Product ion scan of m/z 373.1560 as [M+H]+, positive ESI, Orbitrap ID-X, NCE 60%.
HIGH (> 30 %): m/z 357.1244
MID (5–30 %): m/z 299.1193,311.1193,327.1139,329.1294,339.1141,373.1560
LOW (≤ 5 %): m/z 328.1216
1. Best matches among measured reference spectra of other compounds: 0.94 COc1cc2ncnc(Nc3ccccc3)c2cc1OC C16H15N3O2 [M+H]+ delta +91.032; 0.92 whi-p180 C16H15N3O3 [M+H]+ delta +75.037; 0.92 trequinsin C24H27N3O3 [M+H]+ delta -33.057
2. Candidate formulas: C13H27ClFN4O3P (-1.6 ppm), C23H20N2O3 (+3.6 ppm), C17H28ClF3OS (-3.8 ppm); 48 CHNOPSFCl formulas within 5 ppm
3. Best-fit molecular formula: C23H20N2O3
4. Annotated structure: COc1cc2nccc(Nc3cccc(Oc4ccccc4)c3)c2cc1OC
